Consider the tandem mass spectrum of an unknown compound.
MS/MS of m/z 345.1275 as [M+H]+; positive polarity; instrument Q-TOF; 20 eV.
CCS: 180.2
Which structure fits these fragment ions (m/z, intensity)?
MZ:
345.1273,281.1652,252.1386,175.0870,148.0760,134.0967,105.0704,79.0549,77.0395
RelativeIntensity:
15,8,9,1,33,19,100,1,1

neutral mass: 344.1195
precursor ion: C18H21N2O3S+
fragments: 148.0760 C9H10NO+, 134.0967 C9H12N+, 105.0704 C8H9+
formula: C18H20N2O3S
rdbe: 10
groups: sulfonamide, benzene ring
smiles: Cc1cccc(CS(=O)(=O)NCC(C)c2nc3ccccc3o2)c1
